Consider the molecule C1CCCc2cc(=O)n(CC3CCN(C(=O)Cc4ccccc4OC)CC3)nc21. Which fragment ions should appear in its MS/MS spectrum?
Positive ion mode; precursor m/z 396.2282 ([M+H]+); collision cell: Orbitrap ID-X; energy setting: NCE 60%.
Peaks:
peak_mz|Relative
91.054|88
93.069|45
98.096|999
109.064|29
121.064|244
151.086|36
